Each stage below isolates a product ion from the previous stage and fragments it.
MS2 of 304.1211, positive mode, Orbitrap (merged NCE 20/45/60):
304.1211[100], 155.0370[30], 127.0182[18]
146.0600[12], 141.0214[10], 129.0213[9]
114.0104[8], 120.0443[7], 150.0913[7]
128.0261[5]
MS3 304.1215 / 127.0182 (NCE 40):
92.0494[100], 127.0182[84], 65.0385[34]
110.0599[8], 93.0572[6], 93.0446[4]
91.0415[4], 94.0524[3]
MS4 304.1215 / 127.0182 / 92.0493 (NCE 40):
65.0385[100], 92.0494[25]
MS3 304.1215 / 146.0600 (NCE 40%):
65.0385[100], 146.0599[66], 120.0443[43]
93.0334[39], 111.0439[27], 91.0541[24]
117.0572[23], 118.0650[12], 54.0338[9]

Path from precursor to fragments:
C16H19ClN3O+, minus C7H11ClN2 gives C9H8NO+
{"adduct": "[M+H]+", "formula": "C16H18ClN3O", "smiles": "COc1ccccc1N1CCN(c2ccncc2Cl)CC1"}
